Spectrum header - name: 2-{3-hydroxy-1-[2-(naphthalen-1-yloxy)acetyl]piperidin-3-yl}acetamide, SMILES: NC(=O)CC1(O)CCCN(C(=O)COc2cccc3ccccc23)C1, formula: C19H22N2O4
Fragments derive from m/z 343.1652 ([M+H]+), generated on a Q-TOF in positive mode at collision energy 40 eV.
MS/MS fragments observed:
80.0500(7)
81.0571(5)
82.0651(7)
96.0813(100)
108.0818(6)
109.0891(17)
112.0757(7)
124.0763(21)
127.0539(6)
128.0627(6)
129.0698(26)
136.0766(43)
137.0839(23)
138.0920(66)
141.1024(14)
153.1030(25)
154.1105(5)
157.0656(94)
165.0789(47)
185.0599(12)
CCS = 175.3
